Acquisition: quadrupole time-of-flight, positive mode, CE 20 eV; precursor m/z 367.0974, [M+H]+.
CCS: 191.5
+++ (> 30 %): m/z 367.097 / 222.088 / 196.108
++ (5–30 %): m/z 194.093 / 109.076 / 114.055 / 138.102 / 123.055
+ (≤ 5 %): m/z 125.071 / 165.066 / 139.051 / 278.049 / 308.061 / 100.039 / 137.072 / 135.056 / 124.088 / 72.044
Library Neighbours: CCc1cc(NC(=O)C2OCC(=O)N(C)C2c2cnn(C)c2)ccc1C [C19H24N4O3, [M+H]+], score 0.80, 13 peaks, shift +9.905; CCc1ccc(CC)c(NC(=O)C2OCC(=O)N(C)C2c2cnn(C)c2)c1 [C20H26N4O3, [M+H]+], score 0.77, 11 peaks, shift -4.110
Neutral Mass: 366.0895
Formula: C16H16ClFN4O3
Smiles: CN1C(=O)COC(C(=O)Nc2cccc(F)c2Cl)C1c1cnn(C)c1
